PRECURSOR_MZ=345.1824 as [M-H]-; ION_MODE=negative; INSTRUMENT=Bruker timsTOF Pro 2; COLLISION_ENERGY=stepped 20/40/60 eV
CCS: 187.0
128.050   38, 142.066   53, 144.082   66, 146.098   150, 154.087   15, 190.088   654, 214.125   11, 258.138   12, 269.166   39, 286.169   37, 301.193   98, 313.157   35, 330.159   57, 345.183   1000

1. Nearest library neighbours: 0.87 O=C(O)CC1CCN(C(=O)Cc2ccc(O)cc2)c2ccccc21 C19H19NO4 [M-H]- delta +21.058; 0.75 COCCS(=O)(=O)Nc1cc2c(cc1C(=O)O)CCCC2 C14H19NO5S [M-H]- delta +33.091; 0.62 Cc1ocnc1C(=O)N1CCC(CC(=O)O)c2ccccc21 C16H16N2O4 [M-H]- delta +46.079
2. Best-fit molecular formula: C19H26N2O4
3. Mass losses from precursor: CH3 (a methyl radical) to 330.159, CO2 (carbon dioxide) to 301.193
4. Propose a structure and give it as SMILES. C1(CC(=O)O)CCN(C(=O)CC2CCN(OC)CC2)c2ccccc21
